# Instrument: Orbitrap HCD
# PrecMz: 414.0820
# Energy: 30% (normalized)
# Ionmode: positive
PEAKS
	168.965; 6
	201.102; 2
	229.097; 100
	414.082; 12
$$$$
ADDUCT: [M+H]+
FORMULA: C20H20BrN3O2
PRECURSOR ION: C20H21BrN3O2+
SMILES: Cc1cccc2c(=O)n(C)c(CCC(=O)NCc3ccc(Br)cc3)nc12
NAME: N-[(4-BROMOPHENYL)METHYL]-3-(3,8-DIMETHYL-4-OXO-3,4-DIHYDROQUINAZOLIN-2-YL)PROPANAMIDE
